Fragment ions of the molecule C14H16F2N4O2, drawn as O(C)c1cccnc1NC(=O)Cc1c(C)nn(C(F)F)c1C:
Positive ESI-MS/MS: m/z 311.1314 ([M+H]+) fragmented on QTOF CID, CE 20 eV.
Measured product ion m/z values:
LARGE (30-100%): [291.1255 [C14H16FN4O2+]; 311.1319 [C14H17F2N4O2+]]
MEDIUM (5-30%): [125.0715 [C6H9N2O+]; 137.0713 [C7H9N2O+]; 159.0732 [C7H9F2N2+]; 230.0927 [C12H12N3O2+]; 250.0990; 271.1191 [C14H15N4O2+]]
SMALL (0-5%): [149.0712 [C8H9N2O+]; 155.0618 [C7H8FN2O+]; 167.0622; 187.0682 [C8H9F2N2O+]; 243.1215; 244.1081 [C13H14N3O2+]; 293.1263]
